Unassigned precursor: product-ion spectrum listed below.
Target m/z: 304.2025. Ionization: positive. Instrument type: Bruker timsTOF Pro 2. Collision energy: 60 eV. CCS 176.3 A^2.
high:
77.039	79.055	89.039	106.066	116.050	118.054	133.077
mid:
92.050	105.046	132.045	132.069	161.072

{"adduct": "[M+H]+", "formula": "C17H25N3O2", "smiles": "Cc1ccc(-c2n[nH]cc2CNCC(O)C2CCCCC2)o1"}
